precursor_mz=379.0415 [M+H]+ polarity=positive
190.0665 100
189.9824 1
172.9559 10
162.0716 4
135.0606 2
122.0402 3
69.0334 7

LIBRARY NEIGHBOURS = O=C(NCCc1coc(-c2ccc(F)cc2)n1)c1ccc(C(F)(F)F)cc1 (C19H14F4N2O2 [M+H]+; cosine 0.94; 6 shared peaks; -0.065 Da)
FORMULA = C18H13Cl2FN2O2
SMILES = O=C(NCCc1coc(-c2ccc(F)cc2)n1)c1cccc(Cl)c1Cl
NAME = 2,3-dichloro-N-{2-[2-(4-fluorophenyl)-1,3-oxazol-4-yl]ethyl}benzamide
INSTRUMENT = Orbitrap ID-X
COLLISION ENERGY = NCE 30
